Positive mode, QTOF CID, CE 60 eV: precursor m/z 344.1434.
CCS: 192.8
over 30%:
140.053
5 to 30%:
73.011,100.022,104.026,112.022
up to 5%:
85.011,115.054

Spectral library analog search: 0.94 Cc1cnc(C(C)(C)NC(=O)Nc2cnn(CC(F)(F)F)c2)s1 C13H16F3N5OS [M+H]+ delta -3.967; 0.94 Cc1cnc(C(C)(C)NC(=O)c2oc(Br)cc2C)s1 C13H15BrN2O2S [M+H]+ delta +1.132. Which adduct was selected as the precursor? [M+H]+. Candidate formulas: C11H21N9S2 (0.0 ppm), C18H21N3O2S (+2.0 ppm), C23H18FNO (-3.3 ppm), C15H20ClF2N5 (-4.1 ppm), C10H17F4N7O2 (-5.4 ppm); 60 CHNOPSFCl formulas within 10 ppm. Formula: C18H21N3O2S. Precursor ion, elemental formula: C18H22N3O2S+. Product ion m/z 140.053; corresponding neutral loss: C11H12N2O2. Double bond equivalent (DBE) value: 10. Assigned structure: Cc1cnc(C(C)(C)NC(=O)c2ccc(C(=O)NC3CC3)cc2)s1.
